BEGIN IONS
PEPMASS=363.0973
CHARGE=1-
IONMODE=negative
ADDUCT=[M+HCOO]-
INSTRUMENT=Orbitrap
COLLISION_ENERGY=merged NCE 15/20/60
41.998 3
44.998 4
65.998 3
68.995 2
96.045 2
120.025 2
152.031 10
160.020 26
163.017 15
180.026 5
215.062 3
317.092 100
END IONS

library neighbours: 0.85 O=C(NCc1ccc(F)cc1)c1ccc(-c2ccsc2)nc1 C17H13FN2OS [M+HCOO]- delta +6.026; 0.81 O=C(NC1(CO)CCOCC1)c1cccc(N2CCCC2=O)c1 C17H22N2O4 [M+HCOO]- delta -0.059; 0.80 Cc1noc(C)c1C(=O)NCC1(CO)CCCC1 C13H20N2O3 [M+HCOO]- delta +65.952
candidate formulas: C14H14F4N2O2 (-0.1 ppm), C10H20ClFN2O6 (-0.9 ppm), C9H20F2N4O2S2 (-1.5 ppm), C13H19ClN2O5 (+2.7 ppm), C10H21F2N2O3PS (+3.9 ppm); 37 CHNOPSFCl formulas within 5 ppm
formula: C14H14F4N2O2
smiles: O=C1CCCC(C(=O)NCc2ccc(F)cc2C(F)(F)F)N1
